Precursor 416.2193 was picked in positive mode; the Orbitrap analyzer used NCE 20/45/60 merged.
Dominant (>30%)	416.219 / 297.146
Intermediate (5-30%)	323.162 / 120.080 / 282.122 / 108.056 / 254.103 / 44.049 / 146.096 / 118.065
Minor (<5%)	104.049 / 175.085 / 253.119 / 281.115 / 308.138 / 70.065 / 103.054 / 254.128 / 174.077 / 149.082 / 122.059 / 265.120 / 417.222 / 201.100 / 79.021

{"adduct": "[M+H]+", "precursor_ion": "C23H26N7O+", "formula": "C23H25N7O", "groups": "methoxy; aniline nitrogen; benzene ring; piperazine; pyrazole; pyrimidine", "smiles": "COc1ccc(Nc2nc(N3CCN(c4ccccc4)CC3)c3cnn(C)c3n2)cc1"}
